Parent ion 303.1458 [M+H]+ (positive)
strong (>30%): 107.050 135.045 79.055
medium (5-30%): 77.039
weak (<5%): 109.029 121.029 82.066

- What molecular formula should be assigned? C15H18N4O3
- Fragmentation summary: 135.045 C8H7O2+, 107.050 C7H7O+, 79.055 C6H7+, 77.039 C6H5+
- Assigned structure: O=C(c1ccoc1C1CC1)N1CCC(O)(Cn2ccnn2)C1
- Name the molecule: 1-(2-cyclopropylfuran-3-carbonyl)-3-[(1H-1,2,3-triazol-1-yl)methyl]pyrrolidin-3-ol
- Which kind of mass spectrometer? Bruker timsTOF Pro 2
- CE: 40 eV
- CCS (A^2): 167.1
